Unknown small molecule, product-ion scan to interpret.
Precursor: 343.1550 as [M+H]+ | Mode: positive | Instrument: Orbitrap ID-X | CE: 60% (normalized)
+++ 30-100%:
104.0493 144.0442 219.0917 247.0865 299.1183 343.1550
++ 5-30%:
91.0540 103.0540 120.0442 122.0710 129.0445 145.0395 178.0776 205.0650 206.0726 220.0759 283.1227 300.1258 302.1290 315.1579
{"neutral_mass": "342.1481", "precursor_ion": "C21H19N4O+", "fragments": "247.0865 C16H11N2O+, 219.0917 C15H11N2+", "formula": "C21H18N4O", "rdbe": "15", "groups": "phenol; benzene ring; pyrazole; pyrimidine", "smiles": "Cc1cc(C)n(-c2nc(-c3ccccc3)cc(-c3ccccc3O)n2)n1", "name": "2-[2-(3,5-dimethyl-1H-pyrazol-1-yl)-6-phenyl-4-pyrimidinyl]phenol"}
